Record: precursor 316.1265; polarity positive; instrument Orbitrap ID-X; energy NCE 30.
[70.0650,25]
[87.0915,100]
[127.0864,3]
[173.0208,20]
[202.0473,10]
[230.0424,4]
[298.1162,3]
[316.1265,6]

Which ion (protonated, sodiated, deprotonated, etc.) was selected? [M+H]+. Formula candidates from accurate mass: C14H16F3N3O2 (-0.8 ppm), C15H20F2NO2P (-2.4 ppm), C10H26N3O2PS2 (-3.8 ppm); 24 CHNOPSFCl formulas within 5 ppm. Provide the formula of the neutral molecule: C14H16F3N3O2. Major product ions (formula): 230.0424 C10H7F3NO2+; 202.0473 C9H7F3NO+; 173.0208 C8H4F3O+; 87.0915 C4H11N2+; 70.0650 C4H8N+. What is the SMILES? NC1CCN(C(=O)CNC(=O)c2cccc(C(F)(F)F)c2)C1.
